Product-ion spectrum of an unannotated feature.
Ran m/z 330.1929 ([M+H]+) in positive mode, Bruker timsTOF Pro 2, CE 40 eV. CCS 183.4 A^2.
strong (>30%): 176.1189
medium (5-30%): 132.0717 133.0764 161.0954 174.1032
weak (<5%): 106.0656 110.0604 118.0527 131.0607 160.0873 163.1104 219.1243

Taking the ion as [M+H]+, the neutral mass is 330.1929 - 1.0073 = 329.1856 Da.
Formula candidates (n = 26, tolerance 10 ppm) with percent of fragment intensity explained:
C17H23N5O2 +1.4 ppm, 95%
C15H22F3N5 +8.8 ppm, 93%
C12H21F2N9 -9.6 ppm, 91%
On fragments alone C17H23N5O2 and C15H22F3N5 are a draw. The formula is C17H23N5O2 (+1.4 ppm, RDBE 9).
Here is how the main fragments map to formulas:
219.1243 C11H15N4O+, loss of C6H9NO
176.1189 C10H14N3+, loss of C7H10N2O2
174.1032 C10H12N3+, loss of C7H12N2O2
160.0873 C9H10N3+, loss of C8H14N2O2
133.0764 C8H9N2+, loss of C9H15N3O2
131.0607 C8H7N2+, loss of C9H17N3O2
Answer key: 6-[1-(2-ethyl-4-methyl-1,3-oxazole-5-carbonyl)pyrrolidin-2-yl]-N,N-dimethylpyridazin-3-amine (C17H23N5O2); SMILES c1(N(C)C)ccc(C2CCCN2C(=O)c2oc(CC)nc2C)nn1
